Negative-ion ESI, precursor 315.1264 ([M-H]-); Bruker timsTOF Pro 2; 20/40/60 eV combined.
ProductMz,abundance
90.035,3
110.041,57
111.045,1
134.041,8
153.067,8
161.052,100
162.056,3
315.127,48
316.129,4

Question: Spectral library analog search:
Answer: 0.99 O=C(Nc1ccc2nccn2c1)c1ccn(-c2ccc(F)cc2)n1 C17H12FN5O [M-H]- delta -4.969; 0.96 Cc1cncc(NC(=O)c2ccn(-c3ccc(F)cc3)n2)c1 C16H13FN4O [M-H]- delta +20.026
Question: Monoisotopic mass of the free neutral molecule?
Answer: 316.1336
Question: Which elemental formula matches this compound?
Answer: C16H17FN4O2
Question: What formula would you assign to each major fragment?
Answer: 161.052 C9H6FN2-, 153.067 C7H9N2O2-, 134.041 C8H5FN-, 110.041 C6H5FN-
Question: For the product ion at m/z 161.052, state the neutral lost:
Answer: C7H10N2O2
Question: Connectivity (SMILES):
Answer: CC1NC(=O)CCC1NC(=O)c1cc(F)ccc1-n1ccnc1
